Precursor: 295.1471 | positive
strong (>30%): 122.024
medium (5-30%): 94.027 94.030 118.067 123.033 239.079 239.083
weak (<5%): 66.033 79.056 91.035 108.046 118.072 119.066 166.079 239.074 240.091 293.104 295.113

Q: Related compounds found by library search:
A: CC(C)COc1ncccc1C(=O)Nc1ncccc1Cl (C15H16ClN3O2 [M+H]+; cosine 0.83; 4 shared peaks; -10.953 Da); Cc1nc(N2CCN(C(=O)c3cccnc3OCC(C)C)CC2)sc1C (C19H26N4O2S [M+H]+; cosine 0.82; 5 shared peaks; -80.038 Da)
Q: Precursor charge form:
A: [M+H]+
Q: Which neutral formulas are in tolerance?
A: C15H22N2O2S (-1.3 ppm), C17H23ClO2 (+4.0 ppm), C13H27O3PS (-6.9 ppm), C11H18N8S (+7.9 ppm), C11H22N2O7 (-9.8 ppm); 27 CHNOPSFCl formulas within 10 ppm
Q: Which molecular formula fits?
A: C15H22N2O2S
Q: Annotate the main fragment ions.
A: 239.083 C11H15N2O2S+; 123.033 C6H5NO2+; 122.024 C6H4NO2+; 118.067 C5H12NS+; 94.027 C5H4NO+
Q: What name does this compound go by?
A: 4-[6-(tert-butoxy)pyridine-3-carbonyl]-1,4-thiazepane
Q: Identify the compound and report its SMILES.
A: CC(C)(C)Oc1ccc(C(=O)N2CCCSCC2)cn1
Q: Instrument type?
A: Bruker timsTOF Pro 2
Q: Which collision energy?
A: stepped 20/40/60 eV
Q: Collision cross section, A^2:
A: 175.9
